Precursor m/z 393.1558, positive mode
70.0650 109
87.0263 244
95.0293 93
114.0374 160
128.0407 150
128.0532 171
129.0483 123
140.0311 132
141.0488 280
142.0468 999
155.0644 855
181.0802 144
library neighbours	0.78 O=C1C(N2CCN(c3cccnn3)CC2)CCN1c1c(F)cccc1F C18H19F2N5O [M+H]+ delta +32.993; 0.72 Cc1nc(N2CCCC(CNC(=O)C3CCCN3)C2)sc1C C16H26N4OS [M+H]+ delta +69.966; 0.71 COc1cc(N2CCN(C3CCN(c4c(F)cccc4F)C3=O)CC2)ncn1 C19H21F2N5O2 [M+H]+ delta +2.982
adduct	[M+H]+
formula	C19H22F2N4OS
fragments	142.0468 C7H6F2N+, 140.0311 C7H4F2N+, 129.0483 C5H9N2S+, 128.0407 C5H8N2S+, 114.0374 C5H8NS+, 95.0293 C6H4F+, 70.0650 C4H8N+
smiles	Cc1nc(N2CCN(C3CCN(c4c(F)cccc4F)C3=O)CC2)sc1C
instrument	Bruker timsTOF Pro 2
collision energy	60 eV
ccs	186.5
